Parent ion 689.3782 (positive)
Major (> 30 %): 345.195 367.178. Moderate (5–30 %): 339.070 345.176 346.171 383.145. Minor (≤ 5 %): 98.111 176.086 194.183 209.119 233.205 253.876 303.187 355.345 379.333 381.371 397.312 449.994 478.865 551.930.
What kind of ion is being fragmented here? [2M+H]+
What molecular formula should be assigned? C18H24N4O3
Double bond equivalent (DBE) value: 9
Please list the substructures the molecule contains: amide, pyridine
Annotation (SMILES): CC(C)C1OCCCC1C(=O)N(C)Cc1nc(-c2cccnc2)no1
Which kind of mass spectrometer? Bruker timsTOF Pro 2
CE: 20 eV
Collision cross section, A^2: 245.6
